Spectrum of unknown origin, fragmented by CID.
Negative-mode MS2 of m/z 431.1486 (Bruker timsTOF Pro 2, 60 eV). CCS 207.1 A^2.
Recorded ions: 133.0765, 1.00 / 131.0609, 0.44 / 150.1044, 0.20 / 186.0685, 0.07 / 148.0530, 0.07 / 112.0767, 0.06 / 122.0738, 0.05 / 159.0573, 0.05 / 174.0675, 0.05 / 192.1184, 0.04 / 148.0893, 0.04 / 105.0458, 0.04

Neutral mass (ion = [M+HCOO]-): 431.1486 - 44.9982 = 386.1504 Da.
Taking C20H23ClN4O2 from the 114 candidates at 10 ppm (-1.4 ppm error, RDBE 11).
Formulas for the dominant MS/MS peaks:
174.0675 C9H8N3O-, loss of C12H16ClNO3
150.1044 C8H12N3-, loss of C13H12ClNO4
133.0765 C8H9N2-, loss of C13H15ClN2O4
131.0609 C8H7N2-, loss of C13H17ClN2O4
112.0767 C6H10NO-, loss of C15H14ClN3O3
The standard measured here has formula C20H23ClN4O2 and structure CC(=O)NCC1CCn2ncc(C(=O)NC3CC3c3ccc(Cl)cc3)c2C1.
